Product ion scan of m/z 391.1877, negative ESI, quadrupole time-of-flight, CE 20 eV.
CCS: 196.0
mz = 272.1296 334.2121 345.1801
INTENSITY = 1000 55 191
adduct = [M+HCOO]-
neutral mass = 346.1893
candidate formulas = C19H26N2O4 (+0.7 ppm), C14H29F3N2O2S (-2.0 ppm), C22H28ClF (+9.1 ppm); 39 CHNOPSFCl formulas within 10 ppm
formula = C19H26N2O4
fragments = 345.1801 C19H25N2O4-; 272.1296 C16H18NO3-
neutral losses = CH2O2 (formic acid from the adduct) to 345.1801
smiles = CNC(=O)CC1(O)CCCN(C(=O)c2ccc(OC3CCC3)cc2)C1
